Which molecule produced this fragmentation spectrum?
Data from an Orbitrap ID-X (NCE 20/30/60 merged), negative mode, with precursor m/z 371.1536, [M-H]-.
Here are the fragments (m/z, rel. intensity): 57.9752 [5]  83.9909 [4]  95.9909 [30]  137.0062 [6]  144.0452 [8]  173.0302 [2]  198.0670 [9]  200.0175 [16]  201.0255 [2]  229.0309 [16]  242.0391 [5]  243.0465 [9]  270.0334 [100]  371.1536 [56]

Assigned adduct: [M-H]-. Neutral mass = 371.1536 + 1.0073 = 372.1609 Da.
With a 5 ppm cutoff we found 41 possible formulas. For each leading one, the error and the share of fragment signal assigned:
C12H21FN10OS +1.1 ppm, 98%
C11H23ClF2N8O2 +2.2 ppm, 84%
C10H23F2N8O3P +2.7 ppm, 91%
C19H24N4O2S -3.0 ppm, 100%
Result: C19H24N4O2S (-3.0 ppm, RDBE 10). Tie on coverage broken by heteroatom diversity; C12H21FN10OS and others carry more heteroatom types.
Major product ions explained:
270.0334 C13H8N3O2S-, loss of C6H15N
242.0391 C12H8N3OS-, loss of C7H15NO
198.0670 C11H8N3O-, loss of C8H15NOS
95.9909 C4H2NS-, loss of C15H21N3O2
Observed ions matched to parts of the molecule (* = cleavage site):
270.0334 *C(=O)CSc1ccc(NC(=O)c2ccccc2)nn1
242.0391 *CSc1ccc(NC(=O)c2ccccc2)nn1
198.0670 *c1ccc(NC(=O)c2ccccc2)nn1
Conclusion: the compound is CC(C)N(C(=O)CSc1ccc(NC(=O)c2ccccc2)nn1)C(C)C, formula C19H24N4O2S.
